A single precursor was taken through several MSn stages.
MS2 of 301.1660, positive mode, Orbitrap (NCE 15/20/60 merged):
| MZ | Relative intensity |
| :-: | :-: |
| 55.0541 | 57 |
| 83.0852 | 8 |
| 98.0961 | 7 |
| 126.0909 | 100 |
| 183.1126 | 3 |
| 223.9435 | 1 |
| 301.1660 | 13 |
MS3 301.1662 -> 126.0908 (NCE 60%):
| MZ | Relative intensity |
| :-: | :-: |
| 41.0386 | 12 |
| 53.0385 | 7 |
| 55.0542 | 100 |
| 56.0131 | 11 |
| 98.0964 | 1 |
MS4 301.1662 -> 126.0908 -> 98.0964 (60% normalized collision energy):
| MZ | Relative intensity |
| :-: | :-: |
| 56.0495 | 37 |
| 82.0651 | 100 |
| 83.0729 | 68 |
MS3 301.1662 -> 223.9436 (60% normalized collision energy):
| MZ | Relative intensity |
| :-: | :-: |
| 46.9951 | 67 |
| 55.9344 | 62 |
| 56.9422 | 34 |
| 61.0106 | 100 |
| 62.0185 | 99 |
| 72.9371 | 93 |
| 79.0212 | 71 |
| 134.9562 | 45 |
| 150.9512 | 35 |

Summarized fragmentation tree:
C16H21N4O2+ -(C9H9N3O)-> C7H12NO+ -(CO)-> C6H12N+
1. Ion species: [M+H]+
2. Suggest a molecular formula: C16H20N4O2
3. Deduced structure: O=C(NCc1nc(-c2ccccc2)no1)N1CCCCCC1
